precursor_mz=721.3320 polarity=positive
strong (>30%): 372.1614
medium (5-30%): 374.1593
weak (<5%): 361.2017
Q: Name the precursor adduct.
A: [2M+Na]+
Q: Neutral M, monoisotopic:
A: 349.1712
Q: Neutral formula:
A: C19H27NO3S
Q: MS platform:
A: Bruker timsTOF Pro 2
Q: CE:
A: 20 eV
Q: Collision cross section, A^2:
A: 255.5
